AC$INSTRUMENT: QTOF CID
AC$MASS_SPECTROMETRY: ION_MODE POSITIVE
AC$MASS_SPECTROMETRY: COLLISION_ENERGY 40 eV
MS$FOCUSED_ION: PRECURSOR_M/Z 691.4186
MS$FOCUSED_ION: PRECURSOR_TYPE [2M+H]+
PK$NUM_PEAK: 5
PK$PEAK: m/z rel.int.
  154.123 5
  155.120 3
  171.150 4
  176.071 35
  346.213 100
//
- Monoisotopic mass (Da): 345.2052
- What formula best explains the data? C19H27N3O3
- Any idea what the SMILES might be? CC(NC(=O)CC1(CN)CCCCC1)c1ccc2c(c1)NC(=O)CO2
